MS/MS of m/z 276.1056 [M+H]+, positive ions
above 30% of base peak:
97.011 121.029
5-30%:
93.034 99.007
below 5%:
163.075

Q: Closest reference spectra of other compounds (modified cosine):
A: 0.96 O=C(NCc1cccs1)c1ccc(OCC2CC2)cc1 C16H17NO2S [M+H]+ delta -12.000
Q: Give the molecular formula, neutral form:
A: C15H17NO2S
Q: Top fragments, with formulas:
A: 121.029 C7H5O2+; 97.011 C5H5S+; 93.034 C6H5O+
Q: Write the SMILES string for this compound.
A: CC(C)Oc1ccc(C(=O)NCc2cccs2)cc1
Q: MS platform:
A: Bruker timsTOF Pro 2
Q: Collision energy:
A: 40 eV
Q: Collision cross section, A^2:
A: 169.0
